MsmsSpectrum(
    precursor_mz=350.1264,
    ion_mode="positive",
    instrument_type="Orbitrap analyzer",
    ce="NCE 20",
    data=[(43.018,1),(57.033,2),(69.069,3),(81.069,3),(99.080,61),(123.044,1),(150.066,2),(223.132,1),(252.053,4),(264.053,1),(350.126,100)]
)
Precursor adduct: [M+H]+
Best-fit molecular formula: C17H20ClN3O3
SMILES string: O=C(COc1ccc(Cl)cc1)Nc1cnn(CC2CCOCC2)c1
